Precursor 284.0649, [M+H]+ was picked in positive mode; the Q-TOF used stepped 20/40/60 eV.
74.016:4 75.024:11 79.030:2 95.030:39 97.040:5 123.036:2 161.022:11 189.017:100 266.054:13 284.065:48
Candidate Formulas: C13H12F2NO2P (+0.9 ppm), C9H18ClN3OS2 (-1.3 ppm), C12H8F3N3O2 (+2.7 ppm), C9H15ClFN3O2S (+6.6 ppm), C7H11F2N5O3S (+9.0 ppm); 35 CHNOPSFCl formulas within 10 ppm
Formula: C12H8F3N3O2
Smiles: FC(F)(F)Oc1ccc(C(=O)Nc2ncccn2)cc1
Name: N-(pyrimidin-2-yl)-4-(trifluoromethoxy)benzamide
